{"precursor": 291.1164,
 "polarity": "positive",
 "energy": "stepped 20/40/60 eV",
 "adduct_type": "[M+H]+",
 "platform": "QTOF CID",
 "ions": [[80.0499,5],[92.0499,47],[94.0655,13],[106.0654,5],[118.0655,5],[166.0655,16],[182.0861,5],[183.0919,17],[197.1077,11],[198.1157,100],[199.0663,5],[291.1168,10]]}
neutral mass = 290.1089
precursor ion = C15H19N2O2S+
fragments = 198.1157 C13H14N2+; 183.0919 C12H11N2+; 166.0655 C12H8N+; 94.0655 C6H8N+; 92.0499 C6H6N+
formula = C15H18N2O2S
rdbe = 8
groups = aniline nitrogen; benzene ring; pyridine
smiles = CCS(=O)(=O)c1ccccc1N(C)Cc1cccnc1
name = 2-(ethanesulfonyl)-N-methyl-N-[(pyridin-3-yl)methyl]aniline
